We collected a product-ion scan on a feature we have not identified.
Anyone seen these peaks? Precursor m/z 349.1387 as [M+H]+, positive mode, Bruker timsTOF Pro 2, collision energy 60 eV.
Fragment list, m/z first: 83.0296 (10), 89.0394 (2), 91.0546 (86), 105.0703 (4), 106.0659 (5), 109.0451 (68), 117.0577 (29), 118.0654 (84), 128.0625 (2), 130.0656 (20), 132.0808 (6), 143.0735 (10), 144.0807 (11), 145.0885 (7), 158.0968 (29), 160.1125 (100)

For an [M+H]+ ion, the uncharged species has mass 349.1387 - 1.0073 = 348.1314 Da.
Elemental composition C18H21FN2O2S (+1.9 ppm, RDBE 9), picked from 86 formulas within 10 ppm.
Peak-by-peak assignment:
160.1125 C11H14N+, loss of C7H8FNO2S
158.0968 C11H12N+, loss of C7H10FNO2S
144.0807 C10H10N+, loss of C8H12FNO2S
143.0735 C10H9N+, loss of C8H13FNO2S
130.0656 C9H8N+, loss of C9H14FNO2S
118.0654 C8H8N+, loss of C10H14FNO2S
117.0577 C8H7N+, loss of C10H15FNO2S
109.0451 C7H6F+, loss of C11H16N2O2S; fluorobenzyl
91.0546 C7H7+, loss of C11H15FN2O2S; benzyl/tropylium
Cleaved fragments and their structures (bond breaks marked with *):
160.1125 *Cc1ccccc1N1CCCC1
158.0968 *Cc1ccccc1N1CCCC1
144.0807 *c1ccccc1N1CCCC1
109.0451 *Cc1ccc(F)cc1
Result: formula C18H21FN2O2S, SMILES O=S(=O)(Cc1ccc(F)cc1)NCc1ccccc1N1CCCC1
